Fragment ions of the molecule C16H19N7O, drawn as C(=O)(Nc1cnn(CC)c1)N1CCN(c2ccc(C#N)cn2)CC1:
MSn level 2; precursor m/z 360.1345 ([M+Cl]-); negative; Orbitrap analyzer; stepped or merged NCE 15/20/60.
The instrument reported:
187.098:100[C10H11N4-] 324.157:89[C16H18N7O-] 360.134:29 118.041:16[C6H4N3-]
